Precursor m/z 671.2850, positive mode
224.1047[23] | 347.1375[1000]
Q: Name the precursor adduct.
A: [2M+Na]+
Q: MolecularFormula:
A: C19H20N2O3
Q: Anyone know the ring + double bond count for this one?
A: 11
Q: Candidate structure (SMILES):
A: O=C(NCc1ccco1)N1CCCC2(C=Cc3ccccc3O2)C1
Q: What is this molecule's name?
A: N-[(furan-2-yl)methyl]spiro[chromene-2,3'-piperidine]-1'-carboxamide
Q: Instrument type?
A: Bruker timsTOF Pro 2
Q: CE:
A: 40 eV
Q: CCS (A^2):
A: 238.6
